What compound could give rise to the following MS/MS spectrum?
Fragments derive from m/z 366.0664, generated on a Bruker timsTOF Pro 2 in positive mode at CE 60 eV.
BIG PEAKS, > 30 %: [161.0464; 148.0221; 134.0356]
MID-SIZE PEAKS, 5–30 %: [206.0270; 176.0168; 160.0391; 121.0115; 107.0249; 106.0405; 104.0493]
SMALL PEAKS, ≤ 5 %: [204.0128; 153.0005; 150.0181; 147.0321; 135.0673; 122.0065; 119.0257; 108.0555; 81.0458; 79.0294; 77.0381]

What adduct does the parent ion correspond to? [M+H]+. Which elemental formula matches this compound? C17H11N5O3S. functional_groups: amide, benzene ring, pyridine, thiazole. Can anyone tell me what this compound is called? 2-(1,3-dioxaindan-5-yl)-N-{[1,2,4]triazolo[4,3-a]pyridin-6-yl}-1,3-thiazole-4-carboxamide. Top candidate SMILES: O=C(Nc1ccc2nncn2c1)c1csc(-c2ccc3c(c2)OCO3)n1.
